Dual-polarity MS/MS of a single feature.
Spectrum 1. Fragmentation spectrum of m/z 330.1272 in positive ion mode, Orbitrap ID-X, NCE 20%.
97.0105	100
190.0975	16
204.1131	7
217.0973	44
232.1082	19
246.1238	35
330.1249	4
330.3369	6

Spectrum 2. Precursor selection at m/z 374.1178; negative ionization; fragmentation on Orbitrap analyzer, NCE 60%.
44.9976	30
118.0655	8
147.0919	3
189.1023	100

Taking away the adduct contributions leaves 329.1199 from 330.1272 as [M+H]+; 329.1196 from 374.1178 as [M+HCOO]-.
Q: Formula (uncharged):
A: C17H19N3O2S
Q: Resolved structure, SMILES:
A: c1(CNC(=O)Nc2ccc3c(c2)CN(C(C)=O)CC3)cccs1
